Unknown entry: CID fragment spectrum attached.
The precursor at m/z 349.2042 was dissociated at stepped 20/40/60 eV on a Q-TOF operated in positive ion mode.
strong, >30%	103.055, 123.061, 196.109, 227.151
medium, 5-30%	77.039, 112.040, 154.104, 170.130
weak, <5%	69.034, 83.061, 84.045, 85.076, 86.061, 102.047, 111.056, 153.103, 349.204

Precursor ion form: [M+H]+. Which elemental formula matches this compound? C18H25FN4O2. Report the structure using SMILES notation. N(CCCc1nc(C(C)C)no1)C(=O)N(C)C(C)c1ccccc1F.
